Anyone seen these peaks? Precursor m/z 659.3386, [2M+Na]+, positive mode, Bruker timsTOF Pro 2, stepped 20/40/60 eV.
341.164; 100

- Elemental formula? C18H23FN2O2
- What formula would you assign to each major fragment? 341.164 C18H23FN2NaO2+
- Anyone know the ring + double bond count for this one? 8
